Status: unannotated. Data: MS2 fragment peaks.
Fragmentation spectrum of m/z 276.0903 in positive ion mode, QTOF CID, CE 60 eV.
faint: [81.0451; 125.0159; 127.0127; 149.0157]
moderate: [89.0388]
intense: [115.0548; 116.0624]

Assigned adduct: [M+H]+. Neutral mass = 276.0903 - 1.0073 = 275.0830 Da.
Of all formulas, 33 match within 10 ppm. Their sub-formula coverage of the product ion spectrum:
C9H11F2N5O3 +0.1 ppm, 100%
C10H15FN3O3P -1.8 ppm, 100%
C14H14ClN3O +1.8 ppm, 99%
C12H10FN5O2 +4.3 ppm, 100%
Equally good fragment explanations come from C14H14ClN3O and C9H11F2N5O3. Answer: C14H14ClN3O, with +1.8 ppm error and RDBE 9.
Interpreting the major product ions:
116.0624 C9H8+, loss of C5H7ClN3O
115.0548 C9H7+, loss of C5H8ClN3O
89.0388 C7H5+, loss of C7H10ClN3O
81.0451 C4H5N2+, loss of C10H10ClNO
The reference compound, n1[nH]ccc1CNC(=O)C1(c2cccc(Cl)c2)CC1, has the formula C14H14ClN3O.
